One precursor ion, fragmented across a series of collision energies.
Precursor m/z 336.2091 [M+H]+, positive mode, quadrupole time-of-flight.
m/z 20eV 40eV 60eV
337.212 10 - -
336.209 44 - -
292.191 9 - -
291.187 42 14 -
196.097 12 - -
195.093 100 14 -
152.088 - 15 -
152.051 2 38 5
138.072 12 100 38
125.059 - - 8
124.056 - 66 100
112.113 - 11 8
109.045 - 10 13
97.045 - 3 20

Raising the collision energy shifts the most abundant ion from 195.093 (C10H12FN2O+) to 124.056 (C7H7FN+).
State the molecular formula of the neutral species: C18H26FN3O2. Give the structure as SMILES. CC1CCCC(C)N1C(=O)CN(C)C(C(N)=O)c1cccc(F)c1.
